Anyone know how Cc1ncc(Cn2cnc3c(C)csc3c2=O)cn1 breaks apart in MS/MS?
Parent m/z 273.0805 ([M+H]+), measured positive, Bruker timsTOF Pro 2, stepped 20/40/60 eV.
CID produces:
strong (>30%): 273.0814 [C13H13N4OS+] 107.0608 [C6H7N2+] 80.0502
medium (5-30%): 232.0546 205.0435 167.0278 [C7H7N2OS+] 150.0013 [C7H4NOS+] 149.0173 [C7H5N2S+]
weak (<5%): 151.0329 [C7H7N2S+] 140.0169 124.0222 122.0064
